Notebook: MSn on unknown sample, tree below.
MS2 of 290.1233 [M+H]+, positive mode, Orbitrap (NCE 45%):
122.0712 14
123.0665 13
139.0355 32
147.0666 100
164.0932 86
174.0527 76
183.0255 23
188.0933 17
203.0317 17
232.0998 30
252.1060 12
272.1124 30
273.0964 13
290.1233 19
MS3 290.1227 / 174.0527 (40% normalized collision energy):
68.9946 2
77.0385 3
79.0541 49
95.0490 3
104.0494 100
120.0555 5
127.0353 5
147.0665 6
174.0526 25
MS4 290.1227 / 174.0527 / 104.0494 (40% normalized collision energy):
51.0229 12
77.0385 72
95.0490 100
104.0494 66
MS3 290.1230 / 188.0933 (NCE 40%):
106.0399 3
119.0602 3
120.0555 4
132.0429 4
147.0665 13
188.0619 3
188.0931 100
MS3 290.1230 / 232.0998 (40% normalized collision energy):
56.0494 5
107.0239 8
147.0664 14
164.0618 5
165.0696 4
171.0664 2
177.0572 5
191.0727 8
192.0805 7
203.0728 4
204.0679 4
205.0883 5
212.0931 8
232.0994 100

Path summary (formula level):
C11H15F3N5O+, minus C2H5F3O gives C9H10N5+
C11H15F3N5O+, minus F2H4O gives C11H11FN5+
Formula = C11H14F3N5O
Smiles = c12nc(C)nc(NC(CO)CC(F)(F)F)c1cnn2C
